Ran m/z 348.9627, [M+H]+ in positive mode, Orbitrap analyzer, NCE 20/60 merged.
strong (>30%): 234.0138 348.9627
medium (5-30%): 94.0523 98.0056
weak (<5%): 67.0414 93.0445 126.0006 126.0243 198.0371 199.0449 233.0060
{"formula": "C12H10Cl2N2O2S2", "rdbe": "8", "groups": "sulfonamide, benzene ring, pyridine, aryl chloride", "name": "4-[(2,6-dichloro-4-methylphenyl)sulfanyl]-3-pyridinesulfonamide", "smiles": "c1cncc(S(N)(=O)=O)c1Sc1c(Cl)cc(C)cc1Cl"}
